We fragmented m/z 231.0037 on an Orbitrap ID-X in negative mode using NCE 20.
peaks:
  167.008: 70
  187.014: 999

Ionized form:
[M-H]-
Elemental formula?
C8H6F2N2O2S
State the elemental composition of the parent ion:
C8H5F2N2O2S-
What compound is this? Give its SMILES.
Cn1nc(C(F)F)c2cc(C(=O)O)sc21
